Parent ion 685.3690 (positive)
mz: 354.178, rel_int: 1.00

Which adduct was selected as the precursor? [2M+Na]+
Molecular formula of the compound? C18H25N3O3
IHD? 8
Instrument: Bruker timsTOF Pro 2
CE: 40 eV
CCS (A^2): 275.4
